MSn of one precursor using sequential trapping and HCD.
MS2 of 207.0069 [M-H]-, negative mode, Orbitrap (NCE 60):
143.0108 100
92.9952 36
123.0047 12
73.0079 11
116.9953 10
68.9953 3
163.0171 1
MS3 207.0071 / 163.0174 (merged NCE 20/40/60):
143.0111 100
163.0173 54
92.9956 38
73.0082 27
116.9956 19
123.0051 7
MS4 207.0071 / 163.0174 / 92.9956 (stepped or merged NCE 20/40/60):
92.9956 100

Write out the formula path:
C8H3F4O2-, minus CO2 gives C7H3F4-
Question: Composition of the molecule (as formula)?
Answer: C8H4F4O2
Question: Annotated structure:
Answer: O=C(O)c1c(F)cccc1C(F)(F)F
